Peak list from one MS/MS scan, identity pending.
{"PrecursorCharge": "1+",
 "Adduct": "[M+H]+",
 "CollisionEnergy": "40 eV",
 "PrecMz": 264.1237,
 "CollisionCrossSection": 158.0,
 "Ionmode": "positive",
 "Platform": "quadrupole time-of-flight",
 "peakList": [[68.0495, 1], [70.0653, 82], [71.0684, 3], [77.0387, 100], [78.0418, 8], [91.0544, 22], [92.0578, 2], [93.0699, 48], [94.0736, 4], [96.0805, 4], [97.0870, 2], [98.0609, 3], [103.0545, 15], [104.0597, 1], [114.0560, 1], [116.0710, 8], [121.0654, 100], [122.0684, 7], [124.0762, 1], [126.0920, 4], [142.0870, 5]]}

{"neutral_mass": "263.1158", "precursor_ion": "C14H18NO4+", "formula": "C14H17NO4", "rdbe": "7", "smiles": "OC(=O)C1CCCN1C(=O)C(C)Oc1ccccc1", "name": "(2R)-1-(2-phenoxypropanoyl)pyrrolidine-2-carboxylic acid"}
